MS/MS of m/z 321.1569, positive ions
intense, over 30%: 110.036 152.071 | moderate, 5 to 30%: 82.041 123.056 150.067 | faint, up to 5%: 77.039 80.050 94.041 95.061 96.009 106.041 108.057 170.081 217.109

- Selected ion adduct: [M+H]+
- Monoisotopic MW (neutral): 320.1485
- Determine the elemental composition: C15H20N4O4
- Substructure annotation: carboxylic acid; amide; pyrazole
- Enter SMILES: CC(C)(C(=O)O)n1cc(NC(=O)c2cc(C(C)(C)C)on2)cn1
- Which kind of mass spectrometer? Bruker timsTOF Pro 2
- Which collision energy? 60 eV
